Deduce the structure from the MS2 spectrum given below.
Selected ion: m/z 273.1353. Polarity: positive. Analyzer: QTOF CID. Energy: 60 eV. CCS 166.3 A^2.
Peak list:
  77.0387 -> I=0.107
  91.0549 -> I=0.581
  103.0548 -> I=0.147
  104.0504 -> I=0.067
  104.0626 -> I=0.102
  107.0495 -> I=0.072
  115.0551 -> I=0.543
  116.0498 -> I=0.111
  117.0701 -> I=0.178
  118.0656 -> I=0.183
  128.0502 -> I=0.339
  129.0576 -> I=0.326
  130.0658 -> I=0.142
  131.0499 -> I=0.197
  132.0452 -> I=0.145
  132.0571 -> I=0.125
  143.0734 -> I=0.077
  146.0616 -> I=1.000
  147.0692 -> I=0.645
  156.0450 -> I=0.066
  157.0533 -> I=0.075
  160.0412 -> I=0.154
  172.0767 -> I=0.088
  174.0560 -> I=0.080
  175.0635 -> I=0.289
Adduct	[M+H]+
Neutral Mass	272.1273
Precursor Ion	C14H17N4O2+
Diagnostic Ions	91.0549 = benzyl/tropylium
Formula	C14H16N4O2
Rdbe	9
Name	5-methoxy-2-(1-methyl-1H-1,2,3-triazole-5-carbonyl)-1,2,3,4-tetrahydroisoquinoline
Smiles	COc1cccc2c1CCN(C(=O)c1cnnn1C)C2
